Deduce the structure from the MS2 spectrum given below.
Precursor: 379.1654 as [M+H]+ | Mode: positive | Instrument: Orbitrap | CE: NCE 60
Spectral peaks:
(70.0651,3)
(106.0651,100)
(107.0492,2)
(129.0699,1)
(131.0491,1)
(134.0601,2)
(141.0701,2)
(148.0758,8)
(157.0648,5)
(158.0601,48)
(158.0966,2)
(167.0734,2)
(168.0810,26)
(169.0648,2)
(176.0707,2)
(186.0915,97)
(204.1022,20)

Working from [M+H]+: M = 379.1654 - 1.0073 = 378.1581 Da.
Neutral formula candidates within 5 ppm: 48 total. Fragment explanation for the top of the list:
C22H22N2O4 +0.4 ppm, 100%
C15H22N8O2S -1.4 ppm, 100%
C19H23FN2O5 -2.6 ppm, 100%
Rather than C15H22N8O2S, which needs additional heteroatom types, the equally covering C22H22N2O4 is selected (+0.4 ppm, RDBE 13).
Here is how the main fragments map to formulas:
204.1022 C12H14NO2+, loss of C10H9NO2
186.0915 C12H12NO+, loss of C10H11NO3
168.0810 C12H10N+, loss of C10H13NO4
158.0601 C10H8NO+, loss of C12H15NO3
157.0648 C11H9O+, loss of C11H14N2O3
148.0758 C9H10NO+, loss of C13H13NO3
106.0651 C7H8N+, loss of C15H15NO4
Best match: CC(=O)Nc1ccc(CC(=O)N2CCCC3(C2)OC(=O)c2ccccc23)cc1 [C22H22N2O4]
